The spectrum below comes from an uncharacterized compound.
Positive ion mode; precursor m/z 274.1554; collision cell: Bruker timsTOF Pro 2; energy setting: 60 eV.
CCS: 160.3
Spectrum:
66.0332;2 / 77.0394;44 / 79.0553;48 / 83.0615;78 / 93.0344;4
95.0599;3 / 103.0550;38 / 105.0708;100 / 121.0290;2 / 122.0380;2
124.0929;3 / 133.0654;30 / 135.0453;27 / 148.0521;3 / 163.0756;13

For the [M+H]+ case the neutral comes to 274.1554 - 1.0073 = 273.1481 Da.
10 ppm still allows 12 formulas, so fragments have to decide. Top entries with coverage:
C8H19N9S -1.1 ppm, 96%
C15H19N3O2 +1.5 ppm, 99%
C12H20FN3O3 -2.7 ppm, 71%
C10H20ClN7 +4.6 ppm, 82%
C8H16FN9O +7.1 ppm, 98%
Rather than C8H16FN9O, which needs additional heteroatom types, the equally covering C15H19N3O2 is selected (+1.5 ppm, RDBE 8).
Subformula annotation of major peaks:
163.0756 C10H11O2+, loss of C5H9N3
133.0654 C9H9O+, loss of C6H11N3O
105.0708 C8H9+, loss of C7H11N3O2
103.0550 C8H7+, loss of C7H13N3O2
93.0344 C6H5O+, loss of C9H15N3O
83.0615 C4H7N2+, loss of C11H13NO2
79.0553 C6H7+, loss of C9H13N3O2
77.0394 C6H5+, loss of C9H15N3O2; phenyl
These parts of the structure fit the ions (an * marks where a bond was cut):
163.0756 *C(C)(C)c1ccc2c(c1)OCO2
83.0615 *c1ccnn1C
Compound: O1COc2cc(C(C)(C)NCc3ccnn3C)ccc21; Formula: C15H19N3O2
